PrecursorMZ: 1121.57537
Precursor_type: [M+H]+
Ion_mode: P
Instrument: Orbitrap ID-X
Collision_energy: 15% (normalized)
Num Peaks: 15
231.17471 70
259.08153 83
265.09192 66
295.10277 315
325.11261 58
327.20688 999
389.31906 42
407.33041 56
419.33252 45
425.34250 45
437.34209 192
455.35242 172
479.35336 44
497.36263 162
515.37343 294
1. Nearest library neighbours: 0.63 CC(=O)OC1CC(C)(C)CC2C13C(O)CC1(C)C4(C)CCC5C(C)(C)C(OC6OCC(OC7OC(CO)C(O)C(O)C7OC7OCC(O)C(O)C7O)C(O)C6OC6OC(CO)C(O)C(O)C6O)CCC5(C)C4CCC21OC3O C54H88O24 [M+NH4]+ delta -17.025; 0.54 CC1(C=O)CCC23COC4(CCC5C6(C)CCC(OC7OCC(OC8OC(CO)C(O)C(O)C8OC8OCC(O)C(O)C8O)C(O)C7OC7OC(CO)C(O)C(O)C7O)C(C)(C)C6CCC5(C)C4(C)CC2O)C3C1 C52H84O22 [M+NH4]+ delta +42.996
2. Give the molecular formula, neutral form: C54H88O24
3. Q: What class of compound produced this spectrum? Lipids and lipid-like molecules > Prenol lipids > Triterpenoids
4. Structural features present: ester; alcohol; glycoside
5. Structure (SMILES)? CC(=O)OC1CC(C)(C)CC2C13COC21CCC2C4(C)CCC(OC5OCC(OC6OC(CO)C(O)C(O)C6OC6OCC(O)C(O)C6O)C(O)C5OC5OC(CO)C(O)C(O)C5O)C(C)(CO)C4CCC2(C)C1(C)CC3O
6. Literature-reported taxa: Anagallis arvensis
